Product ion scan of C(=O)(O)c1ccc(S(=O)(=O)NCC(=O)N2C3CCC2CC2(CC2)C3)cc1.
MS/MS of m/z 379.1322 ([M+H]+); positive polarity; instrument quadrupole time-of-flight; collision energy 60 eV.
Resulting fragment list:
184.991 10 C7H5O4S+
164.107 2 C10H14NO+
149.035 29
139.040 6
138.128 12 C9H16N+
136.113 7 C9H14N+
134.097 3 C9H12N+
121.103 7 C9H13+
121.030 100 C7H5O2+
110.097 3 C7H12N+
105.071 4 C8H9+
103.020 5
96.081 14 C6H10N+
95.086 37 C7H11+
93.070 31 C7H9+
93.034 12 C6H5O+
91.055 24 C7H7+
82.066 9 C5H8N+
79.055 36 C6H7+
77.039 34 C6H5+
